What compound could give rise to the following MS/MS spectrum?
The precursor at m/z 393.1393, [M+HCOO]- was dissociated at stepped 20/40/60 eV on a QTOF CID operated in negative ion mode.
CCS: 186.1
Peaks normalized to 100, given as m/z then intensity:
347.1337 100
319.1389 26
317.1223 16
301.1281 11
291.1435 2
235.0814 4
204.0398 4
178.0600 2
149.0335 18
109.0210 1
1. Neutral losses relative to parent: CH2O2 (formic acid from the adduct) to 347.1337
2. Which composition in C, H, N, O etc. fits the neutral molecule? C14H19F3N4O3
3. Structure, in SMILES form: Cn1cc(CNC(=O)CN2CCCCC(O)C2=O)c(C(F)(F)F)n1
